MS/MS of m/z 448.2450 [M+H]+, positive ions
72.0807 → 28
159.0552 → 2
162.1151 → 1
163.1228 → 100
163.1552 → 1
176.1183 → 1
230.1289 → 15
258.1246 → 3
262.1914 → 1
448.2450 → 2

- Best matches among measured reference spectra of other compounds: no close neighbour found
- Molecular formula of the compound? C24H29N7O2
- Fragment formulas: 230.1289 C13H16N3O+; 163.1228 C10H15N2+; 72.0807 C4H10N+
- SMILES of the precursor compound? CCCC(NC(=O)Cc1ccc(-n2cnnn2)cc1)C(=O)Nc1cccc(N2CCCC2)c1
- Instrument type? Orbitrap ID-X
- Which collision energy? NCE 20
